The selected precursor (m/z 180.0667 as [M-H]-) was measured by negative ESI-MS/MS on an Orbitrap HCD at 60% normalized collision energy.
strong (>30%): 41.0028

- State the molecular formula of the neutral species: C9H11NO3
- Compound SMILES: O=C(O)c1cc(C2CCCC2)no1
